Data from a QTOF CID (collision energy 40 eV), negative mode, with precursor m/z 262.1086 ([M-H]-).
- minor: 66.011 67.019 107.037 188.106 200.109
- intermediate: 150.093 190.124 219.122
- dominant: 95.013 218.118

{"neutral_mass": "263.1158", "candidate_formulas": "C14H17NO4 (+0.5 ppm), C9H18ClN5O2 (+3.7 ppm), C5H16F3N7S (+7.1 ppm); 15 CHNOPSFCl formulas within 10 ppm", "formula": "C14H17NO4", "rdbe": "7", "groups": "carboxylic acid, amide, pyrrolidine, furan", "smiles": "C1CCC2CC(C(=O)O)N(C(=O)c3ccco3)C2C1"}
